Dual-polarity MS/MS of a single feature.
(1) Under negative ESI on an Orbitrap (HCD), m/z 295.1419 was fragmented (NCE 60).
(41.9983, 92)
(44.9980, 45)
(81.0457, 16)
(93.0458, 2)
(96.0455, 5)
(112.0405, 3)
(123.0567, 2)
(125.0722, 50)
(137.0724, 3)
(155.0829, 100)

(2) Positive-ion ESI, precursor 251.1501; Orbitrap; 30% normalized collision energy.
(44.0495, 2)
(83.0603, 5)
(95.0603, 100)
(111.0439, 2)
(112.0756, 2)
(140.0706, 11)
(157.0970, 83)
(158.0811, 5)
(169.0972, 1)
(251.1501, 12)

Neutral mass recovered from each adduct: 250.1437 from 295.1419 as [M+HCOO]-, 250.1428 from 251.1501 as [M+H]+.
What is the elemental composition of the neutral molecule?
C12H18N4O2
Which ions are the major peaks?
from the [M+HCOO]- precursor, 155.0829 C7H11N2O2-, 125.0722 C6H9N2O-, 96.0455 C5H6NO-, 81.0457 C4H5N2-, 41.9983 CNO-
Structure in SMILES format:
Cc1[nH]cnc1CNC(=O)C12CNCC1COC2
